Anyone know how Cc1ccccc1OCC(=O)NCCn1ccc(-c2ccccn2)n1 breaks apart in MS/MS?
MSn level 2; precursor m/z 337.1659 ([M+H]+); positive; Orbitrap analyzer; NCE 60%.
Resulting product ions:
tall: 85.0518 121.0644 [C8H9O+] 146.0710 [C8H8N3+] | medium: 44.0493 [C2H6N+] 86.0597 [C4H8NO+] 91.0539 [C7H7+] 145.0633 [C8H7N3+] 147.0549 173.0708 192.1018 [C11H14NO2+] | short: 56.0492 [C3H6N+] 57.0571 [C3H7N+] 93.0695 [C7H9+] 117.0569 [C8H7N+] 118.0647 [C8H8N+] 147.0675 158.0711 [C9H8N3+] 171.0790 [C10H9N3+] 172.0868 [C10H10N3+] 201.1021
